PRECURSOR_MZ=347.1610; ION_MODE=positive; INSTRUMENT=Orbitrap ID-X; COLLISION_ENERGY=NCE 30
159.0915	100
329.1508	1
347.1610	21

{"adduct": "[M+H]+", "candidate_formulas": "C18H28ClFOS (+1.1 ppm), C19H18N6O (-1.4 ppm), C15H26ClF3O3 (+4.2 ppm); 34 CHNOPSFCl formulas within 5 ppm", "formula": "C19H18N6O", "rdbe": "14", "smiles": "Cn1c(CCNC(=O)c2cc(-c3ccccn3)n[nH]2)nc2ccccc21"}
